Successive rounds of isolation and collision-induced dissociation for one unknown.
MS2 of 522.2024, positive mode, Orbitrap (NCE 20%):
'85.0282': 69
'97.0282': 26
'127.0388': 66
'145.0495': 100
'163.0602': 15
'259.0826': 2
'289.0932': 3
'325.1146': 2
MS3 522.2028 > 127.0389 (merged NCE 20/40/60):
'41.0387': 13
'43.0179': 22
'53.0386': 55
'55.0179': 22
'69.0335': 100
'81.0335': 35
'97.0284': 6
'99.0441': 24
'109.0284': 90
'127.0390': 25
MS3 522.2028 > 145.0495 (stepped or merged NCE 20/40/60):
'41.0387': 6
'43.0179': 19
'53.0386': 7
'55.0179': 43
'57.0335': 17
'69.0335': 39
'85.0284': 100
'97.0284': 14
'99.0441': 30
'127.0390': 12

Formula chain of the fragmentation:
C18H36NO16+ -(C12H29NO13)-> C6H7O3+
C18H36NO16+ -(C12H27NO12)-> C6H9O4+
1. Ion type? [M+NH4]+
2. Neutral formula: C18H32O16
3. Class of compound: Organooxygen compounds / Carbohydrates and carbohydrate conjugates
4. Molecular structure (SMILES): OCC1OC(OC2C(O)C(CO)OC2(CO)OC2OC(CO)C(O)C(O)C2O)C(O)C(O)C1O
5. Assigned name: Melezitose
